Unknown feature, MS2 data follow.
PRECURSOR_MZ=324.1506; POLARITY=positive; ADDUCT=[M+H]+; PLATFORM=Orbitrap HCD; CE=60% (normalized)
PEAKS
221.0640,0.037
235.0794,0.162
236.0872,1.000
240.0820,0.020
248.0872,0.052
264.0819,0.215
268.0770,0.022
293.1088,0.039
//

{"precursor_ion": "C19H19FN3O+", "formula": "C19H18FN3O", "smiles": "CNCc1ccc(-c2[nH]c3cc(F)cc4c3c2CCNC4=O)cc1", "name": "Rucaparib"}
